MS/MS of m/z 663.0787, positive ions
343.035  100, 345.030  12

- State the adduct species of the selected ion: [2M+Na]+
- Chemical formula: C15H13FN2OS2
- Annotate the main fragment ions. 343.035 C15H13FN2NaOS2+
- Instrument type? Bruker timsTOF Pro 2
- CE: 20 eV
- Collision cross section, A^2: 252.8
